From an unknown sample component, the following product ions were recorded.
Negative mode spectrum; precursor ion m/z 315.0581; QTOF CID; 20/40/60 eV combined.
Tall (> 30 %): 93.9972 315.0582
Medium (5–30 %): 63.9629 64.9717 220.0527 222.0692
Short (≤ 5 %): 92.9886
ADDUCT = [M-H]-
NEUTRAL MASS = 316.0648
PRECURSOR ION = C13H16ClN2O3S-
FRAGMENTS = 222.0692 C12H13ClNO-, 220.0527 C12H11ClNO-, 93.9972 CH4NO2S-, 64.9717 HO2S-, 63.9629 O2S-
FORMULA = C13H17ClN2O3S
RDBE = 6
GROUPS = amide; sulfonamide; benzene ring; pyrrolidine; aryl chloride
SMILES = CNS(=O)(=O)CC1CCCN1C(=O)c1cccc(Cl)c1
